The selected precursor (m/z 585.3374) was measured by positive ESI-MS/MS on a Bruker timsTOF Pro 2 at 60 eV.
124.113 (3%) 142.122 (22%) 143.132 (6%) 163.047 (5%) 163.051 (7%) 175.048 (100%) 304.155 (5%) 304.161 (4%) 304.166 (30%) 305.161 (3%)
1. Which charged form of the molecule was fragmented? [2M+Na]+
2. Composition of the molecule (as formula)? C14H23N3O3
3. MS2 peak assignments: 175.048 C7H8N2NaO2+, 163.051 C8H7N2O2+, 142.122 C8H16NO+
4. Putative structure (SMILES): C(CC(=O)Nc1cc(C)on1)N(C)CC1(O)CCCC1
